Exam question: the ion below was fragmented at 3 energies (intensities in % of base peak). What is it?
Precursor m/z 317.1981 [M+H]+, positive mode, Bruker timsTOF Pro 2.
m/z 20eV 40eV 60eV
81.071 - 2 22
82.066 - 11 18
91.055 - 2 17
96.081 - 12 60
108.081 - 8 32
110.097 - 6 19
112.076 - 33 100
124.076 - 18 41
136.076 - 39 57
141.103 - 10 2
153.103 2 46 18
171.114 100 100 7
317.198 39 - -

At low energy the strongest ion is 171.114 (C8H15N2O2+), but at high energy 112.076 (C6H10NO+) outgrows it.
Note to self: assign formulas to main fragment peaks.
171.114 C8H15N2O2+; 153.103 C8H13N2O+; 136.076 C8H10NO+; 124.076 C7H10NO+; 112.076 C6H10NO+; 110.097 C7H12N+; 108.081 C7H10N+; 96.081 C6H10N+
What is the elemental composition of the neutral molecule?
C17H24N4O2
SMILES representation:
Cn1c(CCN2CCCC(O)(CC(N)=O)C2)nc2ccccc21
